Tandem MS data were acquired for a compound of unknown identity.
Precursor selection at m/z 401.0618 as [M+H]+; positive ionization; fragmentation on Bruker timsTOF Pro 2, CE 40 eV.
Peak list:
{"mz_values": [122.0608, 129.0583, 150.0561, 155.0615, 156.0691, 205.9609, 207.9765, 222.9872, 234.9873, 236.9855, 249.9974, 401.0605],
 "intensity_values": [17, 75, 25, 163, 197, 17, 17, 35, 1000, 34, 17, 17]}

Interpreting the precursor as [M+H]+ gives M = 401.0618 - 1.0073, i.e. 400.0545 Da.
Allowing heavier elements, C18H17BrN4O2 fits at +2.6 ppm (RDBE 12).
Fragment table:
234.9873 C10H8BrN2+, loss of C8H10N2O2
222.9872 C9H8BrN2+, loss of C9H10N2O2
156.0691 C10H8N2+, loss of C8H10BrN2O2
155.0615 C10H7N2+, loss of C8H11BrN2O2
Pretty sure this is O=C(NCc1cnn(-c2ccc(Br)cc2)c1)c1onc2c1CCCC2 - formula checks out as C18H17BrN4O2.
